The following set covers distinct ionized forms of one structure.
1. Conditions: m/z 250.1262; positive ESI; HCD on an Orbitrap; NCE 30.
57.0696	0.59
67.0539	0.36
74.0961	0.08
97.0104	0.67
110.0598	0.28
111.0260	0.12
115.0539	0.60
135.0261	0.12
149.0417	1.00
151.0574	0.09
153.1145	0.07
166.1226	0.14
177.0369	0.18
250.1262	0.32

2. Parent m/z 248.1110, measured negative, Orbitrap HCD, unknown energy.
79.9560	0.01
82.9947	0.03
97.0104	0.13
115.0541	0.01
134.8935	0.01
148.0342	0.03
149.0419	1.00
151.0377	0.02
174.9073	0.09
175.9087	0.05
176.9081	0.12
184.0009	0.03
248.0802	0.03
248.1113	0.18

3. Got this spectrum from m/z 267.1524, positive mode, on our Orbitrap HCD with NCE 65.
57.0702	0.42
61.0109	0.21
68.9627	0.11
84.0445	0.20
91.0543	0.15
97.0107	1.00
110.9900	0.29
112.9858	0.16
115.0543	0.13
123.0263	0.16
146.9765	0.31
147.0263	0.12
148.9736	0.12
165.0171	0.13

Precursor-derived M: 249.1189 from 250.1262 as [M+H]+; 249.1183 from 248.1110 as [M-H]-; 249.1186 from 267.1524 as [M+NH4]+.
Q: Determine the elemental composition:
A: C14H19NOS
Q: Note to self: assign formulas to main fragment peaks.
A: from the [M+H]+ precursor, 149.0417 C9H9S+; 110.0598 C6H8NO+; 97.0104 C5H5S+; 67.0539 C5H7+; 57.0696 C4H9+
Q: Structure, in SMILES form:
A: CC(C)CNC(=O)C=CC=CCc1cccs1
Q: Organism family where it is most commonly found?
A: Asteraceae
